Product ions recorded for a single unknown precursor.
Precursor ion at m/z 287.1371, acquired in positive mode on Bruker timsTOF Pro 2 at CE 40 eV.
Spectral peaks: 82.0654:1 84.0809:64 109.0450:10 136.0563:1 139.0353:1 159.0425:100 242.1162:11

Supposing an [M+H]+ ion, M works out to 287.1371 - 1.0073 = 286.1298 Da.
29 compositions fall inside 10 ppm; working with C14H17F3N2O (+1.8 ppm; RDBE 6).
With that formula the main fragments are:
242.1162 C13H15F3N+, loss of formamide (or NH3 + CO) (CH3NO)
159.0425 C8H6F3+, loss of C6H12N2O
109.0450 C7H6F+, loss of C7H12F2N2O
84.0809 C5H10N+, loss of C9H8F3NO
Substructures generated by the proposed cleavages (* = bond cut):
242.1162 *CCCCC(*)NCc1ccccc1C(F)(F)F
159.0425 *Cc1ccccc1C(F)(F)F
Formula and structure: C14H17F3N2O; C1(=O)NCCCCC1NCc1ccccc1C(F)(F)F
